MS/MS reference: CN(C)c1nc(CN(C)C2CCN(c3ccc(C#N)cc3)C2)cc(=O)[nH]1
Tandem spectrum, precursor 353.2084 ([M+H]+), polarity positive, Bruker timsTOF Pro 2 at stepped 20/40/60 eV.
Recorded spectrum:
71.061[26]
102.034[215] (C7H4N+)
116.050[30] (C8H6N+)
125.060[25]
129.045[288] (C8H5N2+)
130.044[65]
131.060[119] (C8H7N2+)
140.082[71] (C6H10N3O+)
143.061[47] (C9H7N2+)
154.098[79] (C7H12N3O+)
155.061[37] (C10H7N2+)
156.068[24] (C10H8N2+)
167.093[144] (C7H11N4O+)
169.076[183] (C11H9N2+)
171.092[445] (C11H11N2+)
173.095[45]
181.109[36] (C8H13N4O+)
182.117[143] (C8H14N4O+)
199.111[23]
353.209[999] (C19H25N6O+)
